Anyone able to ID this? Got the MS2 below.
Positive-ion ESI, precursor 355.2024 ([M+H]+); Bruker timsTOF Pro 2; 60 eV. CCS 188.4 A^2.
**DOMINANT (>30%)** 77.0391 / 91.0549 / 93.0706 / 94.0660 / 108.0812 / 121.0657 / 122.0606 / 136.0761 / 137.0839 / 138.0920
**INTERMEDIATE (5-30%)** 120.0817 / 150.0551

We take [M+H]+, so the intact neutral weighs 355.2024 - 1.0073 = 354.1951 Da.
The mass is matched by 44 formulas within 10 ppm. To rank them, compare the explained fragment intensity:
C14H26N8OS +0.3 ppm, 100%
C18H27FN2O4 -1.0 ppm, 100%
C21H26N2O3 +2.2 ppm, 100%
Result: C21H26N2O3 (+2.2 ppm, RDBE 10). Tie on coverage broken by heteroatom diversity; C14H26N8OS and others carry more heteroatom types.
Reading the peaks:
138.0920 C8H12NO+, loss of C13H15NO2
137.0839 C8H11NO+, loss of C13H16NO2
136.0761 C8H10NO+, loss of C13H17NO2
122.0606 C7H8NO+, loss of C14H19NO2
93.0706 C7H9+, loss of C14H18N2O3
91.0549 C7H7+, loss of C14H20N2O3; benzyl/tropylium
77.0391 C6H5+, loss of C15H22N2O3; phenyl
Q: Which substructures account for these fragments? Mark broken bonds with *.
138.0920 *c1cc(O)nc(C(C)C)c1
137.0839 *c1cc(O)nc(C(C)C)c1
136.0761 *c1cc(O)nc(C(C)C)c1
77.0391 *c1cccc(*)c1
Output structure COc1cccc(C2CCN(C(=O)c3cc(O)nc(C(C)C)c3)CC2)c1, formula C21H26N2O3.
